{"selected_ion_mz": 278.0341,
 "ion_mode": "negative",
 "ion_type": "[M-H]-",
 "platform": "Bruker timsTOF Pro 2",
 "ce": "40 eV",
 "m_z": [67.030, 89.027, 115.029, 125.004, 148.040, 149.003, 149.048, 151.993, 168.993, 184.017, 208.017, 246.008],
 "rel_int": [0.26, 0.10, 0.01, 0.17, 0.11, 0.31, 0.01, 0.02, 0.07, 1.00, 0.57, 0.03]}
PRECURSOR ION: C12H9ClN3O3-
FRAGMENTS: 184.017 C8H7ClNO2-; 148.040 C8H6NO2-; 89.027 C6H3N-; 67.030 C3H3N2-
FORMULA: C12H10ClN3O3
SMILES: COC(=O)c1cc(Cl)cc(NC(=O)c2cc[nH]n2)c1
NAME: methyl 3-chloro-5-(1H-pyrazole-3-amido)benzoate
